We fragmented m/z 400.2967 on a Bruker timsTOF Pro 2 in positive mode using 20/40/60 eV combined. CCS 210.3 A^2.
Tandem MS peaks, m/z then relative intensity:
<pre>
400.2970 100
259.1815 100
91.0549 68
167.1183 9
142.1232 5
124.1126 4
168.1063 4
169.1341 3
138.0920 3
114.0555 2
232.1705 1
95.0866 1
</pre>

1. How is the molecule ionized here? [M+H]+
2. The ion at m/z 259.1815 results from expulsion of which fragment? C8H15NO
3. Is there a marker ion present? 91.0549 = benzyl/tropylium
4. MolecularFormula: C24H37N3O2
5. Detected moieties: tertiary amine, urea, benzene ring, piperidine, pyrrolidine
6. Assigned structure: CCC1(CNC(=O)N2CCC3(CCCOC3)C2)CCN(Cc2ccccc2)CC1
